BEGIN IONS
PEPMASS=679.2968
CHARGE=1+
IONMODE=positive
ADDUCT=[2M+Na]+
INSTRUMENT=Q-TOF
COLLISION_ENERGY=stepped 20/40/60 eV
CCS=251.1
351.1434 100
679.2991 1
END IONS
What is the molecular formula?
C17H20N4O3
Which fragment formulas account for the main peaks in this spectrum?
351.1434 C17H20N4NaO3+
